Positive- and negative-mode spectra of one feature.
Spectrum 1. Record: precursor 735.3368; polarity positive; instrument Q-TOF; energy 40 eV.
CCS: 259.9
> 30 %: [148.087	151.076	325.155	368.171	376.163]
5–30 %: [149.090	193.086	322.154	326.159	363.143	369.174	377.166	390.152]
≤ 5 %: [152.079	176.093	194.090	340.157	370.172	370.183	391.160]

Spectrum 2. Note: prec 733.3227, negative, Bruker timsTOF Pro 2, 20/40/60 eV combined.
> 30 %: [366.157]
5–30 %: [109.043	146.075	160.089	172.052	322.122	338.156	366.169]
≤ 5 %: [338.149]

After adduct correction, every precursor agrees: 367.1648 from 735.3368 as [2M+H]+; 367.1650 from 733.3227 as [2M-H]-.
formula	C19H21N5O3
fragments	from the [2M+H]+ precursor, 368.171 C19H22N5O3+; 193.086 C11H13O3+; 176.093 C8H10N5+; 151.076 C9H11O2+
smiles	COc1ccc(CCC(=O)Nc2cccc(-n3nnnc3C)c2)cc1OC
